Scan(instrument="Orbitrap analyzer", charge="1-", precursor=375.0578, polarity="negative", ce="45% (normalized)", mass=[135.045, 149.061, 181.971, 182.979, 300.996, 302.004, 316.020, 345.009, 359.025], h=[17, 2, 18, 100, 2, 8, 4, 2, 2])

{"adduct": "[M-H]-", "candidate_formulas": "C18H17ClN2O3S (+0.6 ppm), C12H18F2O9S (+3.0 ppm), C14H15F2N2O6P (+4.0 ppm); 89 CHNOPSFCl formulas within 5 ppm", "formula": "C18H17ClN2O3S", "class": "Benzene and substituted derivatives / Methoxybenzenes", "groups": "amide; methoxy; benzene ring; thiazole; aryl chloride", "smiles": "c12cc(Cl)ccc1nc(NC(=O)CCc1ccc(OC)c(OC)c1)s2"}
